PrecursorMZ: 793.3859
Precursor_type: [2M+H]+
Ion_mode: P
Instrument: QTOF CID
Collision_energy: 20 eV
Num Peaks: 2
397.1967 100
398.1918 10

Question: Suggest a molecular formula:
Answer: C18H23F3N6O
